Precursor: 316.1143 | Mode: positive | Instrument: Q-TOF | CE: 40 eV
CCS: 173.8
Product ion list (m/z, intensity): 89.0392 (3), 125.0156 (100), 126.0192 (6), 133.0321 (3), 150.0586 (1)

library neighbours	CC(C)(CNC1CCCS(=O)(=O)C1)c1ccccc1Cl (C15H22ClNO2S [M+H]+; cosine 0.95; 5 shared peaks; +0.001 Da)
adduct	[M+H]+
formula	C15H22ClNO2S
diagnostic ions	125.0156 = chlorobenzyl
smiles	C(NC1CCCS(=O)(=O)C1)C(CC)c1ccc(Cl)cc1
